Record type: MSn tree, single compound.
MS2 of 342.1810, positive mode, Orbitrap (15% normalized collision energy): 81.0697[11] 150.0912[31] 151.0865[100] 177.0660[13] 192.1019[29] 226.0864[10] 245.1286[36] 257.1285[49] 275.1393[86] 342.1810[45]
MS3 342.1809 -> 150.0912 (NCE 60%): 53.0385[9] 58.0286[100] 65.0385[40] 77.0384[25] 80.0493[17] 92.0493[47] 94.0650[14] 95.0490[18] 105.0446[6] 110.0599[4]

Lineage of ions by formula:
C19H24N3O3+ -(C10H12N2O2)-> C9H12NO+
Which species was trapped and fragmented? [M+H]+
Give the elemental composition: C19H23N3O3
SMILES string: CNC(=O)c1cccc(NC(=O)CC2(n3cccc3)CCOCC2)c1
